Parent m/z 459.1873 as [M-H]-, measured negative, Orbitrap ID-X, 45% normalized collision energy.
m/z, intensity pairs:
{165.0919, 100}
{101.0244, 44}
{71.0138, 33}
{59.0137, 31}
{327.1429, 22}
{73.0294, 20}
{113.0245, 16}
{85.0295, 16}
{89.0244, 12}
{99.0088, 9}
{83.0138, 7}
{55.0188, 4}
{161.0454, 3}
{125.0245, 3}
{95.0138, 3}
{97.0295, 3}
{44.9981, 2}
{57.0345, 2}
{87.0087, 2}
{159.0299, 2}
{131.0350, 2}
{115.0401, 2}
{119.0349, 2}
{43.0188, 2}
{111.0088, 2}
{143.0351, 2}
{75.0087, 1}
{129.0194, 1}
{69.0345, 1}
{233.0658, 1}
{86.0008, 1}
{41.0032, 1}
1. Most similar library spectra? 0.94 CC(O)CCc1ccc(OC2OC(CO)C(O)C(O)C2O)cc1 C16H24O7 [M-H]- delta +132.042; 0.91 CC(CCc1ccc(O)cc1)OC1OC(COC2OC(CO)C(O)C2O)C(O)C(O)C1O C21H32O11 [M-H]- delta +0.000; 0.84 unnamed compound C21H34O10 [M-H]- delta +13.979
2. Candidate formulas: C21H32O11 (+0.2 ppm), C19H34F2O8S (+0.7 ppm), C14H29F5N4O7 (-2.3 ppm), C24H30FN2O4P (+4.0 ppm); 105 CHNOPSFCl formulas within 5 ppm
3. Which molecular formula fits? C21H32O11
4. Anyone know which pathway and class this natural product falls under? Shikimates and Phenylpropanoids > Phenylethanoids (C6-C2) > Phenylethanoids
5. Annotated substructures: phenol; alcohol; glycoside; benzene ring
6. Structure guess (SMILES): CC(CCc1ccc(O)cc1)OC1OC(COC2OCC(O)(CO)C2O)C(O)C(O)C1O
